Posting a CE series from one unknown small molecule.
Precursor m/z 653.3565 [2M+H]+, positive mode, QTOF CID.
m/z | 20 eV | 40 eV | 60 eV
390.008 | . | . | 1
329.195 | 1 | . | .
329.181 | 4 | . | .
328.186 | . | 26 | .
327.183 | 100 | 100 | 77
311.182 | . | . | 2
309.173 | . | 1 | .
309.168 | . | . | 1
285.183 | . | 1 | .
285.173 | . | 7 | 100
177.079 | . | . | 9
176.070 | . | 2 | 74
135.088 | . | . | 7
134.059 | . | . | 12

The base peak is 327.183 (C18H23N4O2+) when the collision energy is low and 285.173 (C16H21N4O+) when it is high.
Propose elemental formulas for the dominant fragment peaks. 327.183 C18H23N4O2+; 285.173 C16H21N4O+; 176.070 C10H10NO2+; 134.059 C8H8NO+
Best-fit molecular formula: C18H22N4O2
Proposed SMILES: c1(C2CCN(C(=O)c3ccc(C)c(NC(C)=O)c3)C2)cnn(C)c1
